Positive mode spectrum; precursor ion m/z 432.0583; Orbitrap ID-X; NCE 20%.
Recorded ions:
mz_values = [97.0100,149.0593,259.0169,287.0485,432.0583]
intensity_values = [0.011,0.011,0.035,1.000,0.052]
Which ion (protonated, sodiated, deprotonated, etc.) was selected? [M+H]+. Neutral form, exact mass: 431.0507. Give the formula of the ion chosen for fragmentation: C20H16ClFN3O3S+. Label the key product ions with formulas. 287.0485 C14H11N2O3S+; 259.0169 C12H7N2O3S+. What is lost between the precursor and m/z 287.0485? C6H5ClFN. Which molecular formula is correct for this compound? C20H15ClFN3O3S. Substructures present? amide; thioether; benzene ring; furan; pyrimidine; aryl fluoride; aryl chloride. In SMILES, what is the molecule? CCn1c(SCC(=O)Nc2ccc(F)c(Cl)c2)nc2c(oc3ccccc32)c1=O.
